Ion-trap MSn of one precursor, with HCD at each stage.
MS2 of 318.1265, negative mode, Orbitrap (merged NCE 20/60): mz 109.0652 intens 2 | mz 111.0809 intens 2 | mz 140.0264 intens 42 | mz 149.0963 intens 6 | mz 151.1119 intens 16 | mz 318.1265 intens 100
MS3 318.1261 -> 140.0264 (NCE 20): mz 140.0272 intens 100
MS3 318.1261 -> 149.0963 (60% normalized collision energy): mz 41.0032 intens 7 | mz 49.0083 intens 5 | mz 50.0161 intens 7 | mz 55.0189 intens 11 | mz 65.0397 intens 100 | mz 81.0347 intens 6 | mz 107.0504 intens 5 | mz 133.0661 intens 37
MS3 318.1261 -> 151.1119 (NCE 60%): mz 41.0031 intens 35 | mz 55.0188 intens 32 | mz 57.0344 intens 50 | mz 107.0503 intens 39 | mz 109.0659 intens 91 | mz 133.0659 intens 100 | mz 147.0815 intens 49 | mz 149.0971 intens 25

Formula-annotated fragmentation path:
C18H21ClNO2- -(C11H14O2)-> C7H7ClN-
C18H21ClNO2- -(C8H8ClNO)-> C10H13O-
C18H21ClNO2- -(C8H6ClNO)-> C10H15O-
Which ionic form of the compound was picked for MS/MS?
[M-H]-
Formula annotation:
C18H22ClNO2
Translate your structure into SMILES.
Cc1ccc(NC(=O)C23CCC(C)(C(=O)C2)C3(C)C)cc1Cl
